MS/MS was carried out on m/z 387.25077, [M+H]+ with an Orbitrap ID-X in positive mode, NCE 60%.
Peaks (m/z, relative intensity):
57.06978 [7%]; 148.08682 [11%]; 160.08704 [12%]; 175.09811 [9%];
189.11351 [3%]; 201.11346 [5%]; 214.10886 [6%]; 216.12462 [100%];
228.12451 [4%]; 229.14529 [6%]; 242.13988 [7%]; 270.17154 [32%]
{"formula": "C20H30N6O2", "fragments": "270.17154 C15H20N5+, 216.12462 C11H14N5+, 160.08704 C9H10N3+", "smiles": "Cc1nn(-c2nccnc2N2CCC(NC(=O)OC(C)(C)C)CC2)c(C)c1C"}
